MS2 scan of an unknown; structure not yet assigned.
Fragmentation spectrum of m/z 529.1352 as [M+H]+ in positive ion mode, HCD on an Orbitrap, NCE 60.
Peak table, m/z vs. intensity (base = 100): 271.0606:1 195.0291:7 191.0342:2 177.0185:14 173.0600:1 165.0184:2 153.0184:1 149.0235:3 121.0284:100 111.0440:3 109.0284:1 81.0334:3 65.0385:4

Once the [M+H]+ adduct is accounted for, M = 529.1352 - 1.0073 = 528.1279 Da.
Accurate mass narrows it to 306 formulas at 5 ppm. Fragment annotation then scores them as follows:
C23H25FO13 0.0 ppm, 100%
C27H20N4O8 -0.4 ppm, 100%
C26H24O12 +2.2 ppm, 100%
Equal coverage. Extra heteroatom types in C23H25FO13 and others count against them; C26H24O12 stands (+2.2 ppm, RDBE 15).
Assign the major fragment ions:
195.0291 C9H7O5+, loss of C17H18O7
177.0185 C9H5O4+, loss of C17H20O8
121.0284 C7H5O2+, loss of C19H20O10
65.0385 C5H5+, loss of C21H20O12
Cleavage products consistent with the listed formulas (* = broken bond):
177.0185 *C(O)C(*)OC(=O)c1ccc(O)cc1
Output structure c1cc(C(=O)OC2C(c3c(O)cc(O)c(C(=O)c4ccc(O)cc4)c3O)OC(CO)C(O)C2O)ccc1O, formula C26H24O12.
